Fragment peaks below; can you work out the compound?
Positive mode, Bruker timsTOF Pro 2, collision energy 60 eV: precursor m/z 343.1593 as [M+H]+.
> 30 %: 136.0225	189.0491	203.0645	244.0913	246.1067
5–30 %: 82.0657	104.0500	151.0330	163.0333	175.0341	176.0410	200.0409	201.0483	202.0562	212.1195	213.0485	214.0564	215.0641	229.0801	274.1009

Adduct [M+H]+ -> M = 343.1593 - 1.0073 = 342.1520 Da
Formula: C18H22N4OS, +1.7 ppm, RDBE 10 (one of 53 candidates at 10 ppm).
Assigned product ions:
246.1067 C13H16N3S+, loss of C5H7NO
244.0913 C13H14N3S+, loss of C5H9NO
229.0801 C13H13N2S+, loss of C5H10N2O
203.0645 C11H11N2S+, loss of C7H12N2O
189.0491 C10H9N2S+, loss of C8H14N2O
163.0333 C8H7N2S+, loss of C10H16N2O
136.0225 C7H6NS+, loss of C11H17N3O
The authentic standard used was 1-{4-[4-(pyridin-4-yl)-1,3-thiazol-2-yl]piperidine-1-carbonyl}cyclobutan-1-amine, C18H22N4OS, SMILES N1(C(=O)C2(N)CCC2)CCC(c2nc(-c3ccncc3)cs2)CC1.
